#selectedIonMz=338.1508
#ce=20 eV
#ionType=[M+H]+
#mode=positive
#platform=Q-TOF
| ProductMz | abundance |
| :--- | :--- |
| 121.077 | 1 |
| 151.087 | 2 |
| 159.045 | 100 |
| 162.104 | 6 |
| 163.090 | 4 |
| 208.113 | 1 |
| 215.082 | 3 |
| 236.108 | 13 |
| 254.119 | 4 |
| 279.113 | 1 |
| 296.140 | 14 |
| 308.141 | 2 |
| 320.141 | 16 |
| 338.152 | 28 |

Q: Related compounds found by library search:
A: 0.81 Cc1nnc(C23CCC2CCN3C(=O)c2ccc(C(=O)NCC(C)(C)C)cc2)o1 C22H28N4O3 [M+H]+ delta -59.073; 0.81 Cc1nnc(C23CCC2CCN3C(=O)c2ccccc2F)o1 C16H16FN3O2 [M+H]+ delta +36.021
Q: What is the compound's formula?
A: C19H19N3O3
Q: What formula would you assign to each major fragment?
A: 320.141 C19H18N3O2+; 296.140 C17H18N3O2+; 159.045 C10H7O2+
Q: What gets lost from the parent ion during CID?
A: H2O (water) to 320.141
Q: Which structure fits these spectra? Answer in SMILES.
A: Cc1nnc(C23CCC2CCN3C(=O)c2cccc(C#CCO)c2)o1
